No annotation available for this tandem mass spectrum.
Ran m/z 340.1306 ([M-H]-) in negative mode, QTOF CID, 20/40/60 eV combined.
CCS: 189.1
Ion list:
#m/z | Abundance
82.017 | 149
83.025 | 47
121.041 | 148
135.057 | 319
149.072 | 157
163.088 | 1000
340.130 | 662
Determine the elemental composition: C18H19N3O4. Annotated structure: O=C(Cn1cnc(C2CCC2)cc1=O)NCc1ccc2c(c1)OCO2.
